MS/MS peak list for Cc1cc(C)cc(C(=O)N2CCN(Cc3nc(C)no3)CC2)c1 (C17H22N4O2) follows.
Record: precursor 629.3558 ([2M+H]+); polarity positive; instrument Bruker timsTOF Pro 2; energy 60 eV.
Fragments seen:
mass                  Relative intensity %  Ion
231.1481              37                    C14H19N2O+
133.0664              100                   C9H9O+
105.0698              6                     C8H9+
99.0906               2                     C5H11N2+
79.0561               9
